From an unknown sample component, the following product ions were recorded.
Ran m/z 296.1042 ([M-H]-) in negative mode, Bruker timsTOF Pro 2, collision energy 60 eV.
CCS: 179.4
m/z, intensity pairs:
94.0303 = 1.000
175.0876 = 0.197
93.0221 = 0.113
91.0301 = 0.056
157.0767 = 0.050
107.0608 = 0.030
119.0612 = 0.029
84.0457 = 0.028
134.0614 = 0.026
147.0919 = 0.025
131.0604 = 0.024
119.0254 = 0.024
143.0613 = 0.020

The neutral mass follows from [M-H]- as 296.1042 + 1.0073 = 297.1115 Da.
Taking C16H15N3O3 from the 32 candidates at 10 ppm (+0.5 ppm error, RDBE 11).
Diagnostic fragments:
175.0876 C10H11N2O-, loss of C6H3NO2
157.0767 C10H9N2-, loss of C6H5NO3
107.0608 C6H7N2-, loss of C10H7NO3
94.0303 C5H4NO-, loss of C11H10N2O2
93.0221 C5H3NO-, loss of C11H11N2O2
91.0301 C5H3N2-, loss of C11H11NO3
Annotated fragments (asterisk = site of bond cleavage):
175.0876 *Nc1cccc(N2CCCC2=O)c1
94.0303 *c1ccc(O)nc1
93.0221 *c1ccc(O)nc1
Note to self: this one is O=C(Nc1cccc(N2CCCC2=O)c1)c1ccc(O)nc1, C16H15N3O3.
